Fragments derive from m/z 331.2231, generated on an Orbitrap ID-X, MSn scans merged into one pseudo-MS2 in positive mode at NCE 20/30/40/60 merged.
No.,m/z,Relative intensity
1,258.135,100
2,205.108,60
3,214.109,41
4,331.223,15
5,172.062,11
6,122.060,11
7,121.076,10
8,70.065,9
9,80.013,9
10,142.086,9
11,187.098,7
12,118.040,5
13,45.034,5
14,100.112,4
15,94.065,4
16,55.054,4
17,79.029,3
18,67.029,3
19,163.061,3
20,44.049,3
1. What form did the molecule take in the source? [M+H]+
2. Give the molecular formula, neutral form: C17H26N6O
3. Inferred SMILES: CCN(CC)CCNC(=O)c1cc(N2CCCC2)n2nccc2n1
4. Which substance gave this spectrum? N-[2-(DIETHYLAMINO)ETHYL]-7-(PYRROLIDIN-1-YL)PYRAZOLO[1,5-A]PYRIMIDINE-5-CARBOXAMIDE
